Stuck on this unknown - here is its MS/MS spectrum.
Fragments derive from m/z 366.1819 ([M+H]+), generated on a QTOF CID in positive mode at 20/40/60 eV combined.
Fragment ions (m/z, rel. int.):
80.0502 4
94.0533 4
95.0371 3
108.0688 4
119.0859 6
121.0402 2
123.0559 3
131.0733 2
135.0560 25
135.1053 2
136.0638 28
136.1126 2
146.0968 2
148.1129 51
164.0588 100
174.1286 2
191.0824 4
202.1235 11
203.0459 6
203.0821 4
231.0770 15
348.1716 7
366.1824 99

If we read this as [M+H]+, the neutral should be 366.1819 - 1.0073 = 365.1746 Da.
10 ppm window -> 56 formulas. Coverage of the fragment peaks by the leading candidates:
C18H24FN3O4 -1.3 ppm, 97%
C21H23N3O3 +1.9 ppm, 99%
C11H21F2N9O3 +3.0 ppm, 96%
C16H24ClN7O +4.2 ppm, 99%
C15H24N7O2P +4.7 ppm, 98%
Result: C21H23N3O3 (+1.9 ppm, RDBE 12). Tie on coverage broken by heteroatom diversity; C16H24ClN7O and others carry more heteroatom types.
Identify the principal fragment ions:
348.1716 C21H22N3O2+, loss of water (H2O)
231.0770 C12H11N2O3+, loss of C9H13N
203.0459 C10H7N2O3+, loss of C11H17N
202.1235 C13H16NO+, loss of C8H8N2O2
164.0588 C8H8N2O2+, loss of C13H16NO
148.1129 C10H14N+, loss of C11H10N2O3
136.0638 C7H8N2O+, loss of C14H16NO2
135.0560 C7H7N2O+, loss of C14H17NO2
119.0859 C9H11+, loss of C12H13N3O3
Fragment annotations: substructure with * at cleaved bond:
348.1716 *CC(=O)Nc1ccc(NC2CCN(c3c(C)cc(C)cc3C)C2=O)cc1*
231.0770 *CCC(Nc1ccc2c(c1)OCC(=O)N2)C(*)=O
203.0459 *C(=O)C(*)Nc1ccc2c(c1)OCC(=O)N2
202.1235 *C1CCN(c2c(C)cc(C)cc2C)C1=O
The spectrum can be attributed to 7-{[2-oxo-1-(2,4,6-trimethylphenyl)pyrrolidin-3-yl]amino}-3,4-dihydro-2H-1,4-benzoxazin-3-one, C21H23N3O3, Cc1cc(C)c(N2CCC(Nc3ccc4c(c3)OCC(=O)N4)C2=O)c(C)c1.
